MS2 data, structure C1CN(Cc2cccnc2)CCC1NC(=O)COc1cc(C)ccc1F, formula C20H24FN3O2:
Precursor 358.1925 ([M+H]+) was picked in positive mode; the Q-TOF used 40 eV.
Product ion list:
[80.0499, 4] <C5H6N+>; [82.0657, 70] <C5H8N+>; [92.0500, 56] <C6H6N+>; [94.0657, 100] <C6H8N+>; [175.1235, 37] <C11H15N2+>
CCS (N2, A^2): 190.3
